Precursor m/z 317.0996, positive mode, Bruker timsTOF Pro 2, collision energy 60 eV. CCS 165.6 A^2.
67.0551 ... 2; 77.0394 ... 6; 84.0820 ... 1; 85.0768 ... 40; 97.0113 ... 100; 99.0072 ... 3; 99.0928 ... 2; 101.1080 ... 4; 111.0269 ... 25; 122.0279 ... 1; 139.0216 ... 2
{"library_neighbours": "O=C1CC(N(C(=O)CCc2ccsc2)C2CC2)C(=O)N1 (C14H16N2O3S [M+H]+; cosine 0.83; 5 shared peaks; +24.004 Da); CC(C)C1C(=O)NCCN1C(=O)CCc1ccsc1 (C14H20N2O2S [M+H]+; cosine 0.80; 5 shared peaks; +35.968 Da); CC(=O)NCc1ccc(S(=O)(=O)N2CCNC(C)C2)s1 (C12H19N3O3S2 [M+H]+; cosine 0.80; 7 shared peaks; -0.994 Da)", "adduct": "[M+H]+", "formula": "C13H20N2O3S2", "fragments": "111.0269 C6H7S+, 101.1080 C5H13N2+, 97.0113 C5H5S+", "groups": "amide, sulfonamide, piperazine, thiophene", "smiles": "C1C(C)N(S(C)(=O)=O)CCN1C(=O)CCc1ccsc1"}
